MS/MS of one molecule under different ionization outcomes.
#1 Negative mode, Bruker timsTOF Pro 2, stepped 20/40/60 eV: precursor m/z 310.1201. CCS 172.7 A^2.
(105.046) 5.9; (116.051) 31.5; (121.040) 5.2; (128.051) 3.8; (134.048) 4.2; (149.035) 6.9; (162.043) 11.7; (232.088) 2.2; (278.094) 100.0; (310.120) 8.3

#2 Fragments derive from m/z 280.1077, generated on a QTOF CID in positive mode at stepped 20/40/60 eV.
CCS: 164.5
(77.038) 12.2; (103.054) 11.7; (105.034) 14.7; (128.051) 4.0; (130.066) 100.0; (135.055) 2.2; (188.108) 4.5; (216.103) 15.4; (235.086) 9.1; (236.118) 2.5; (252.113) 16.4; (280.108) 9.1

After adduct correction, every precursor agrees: 311.1274 from 310.1201 as [M-H]-, 311.1266 from 280.1077 as [M+H-CH3OH]+.
1. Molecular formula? C17H17N3O3
2. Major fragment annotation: from the [M+H-CH3OH]+ precursor, 252.113 C15H14N3O+, 235.086 C15H11N2O+, 130.066 C9H8N+, 128.051 C9H6N+, 77.038 C6H5+
3. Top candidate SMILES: O=C(OC)c1[nH]c(C)cc1NC(=O)Cc1c[nH]c2ccccc12
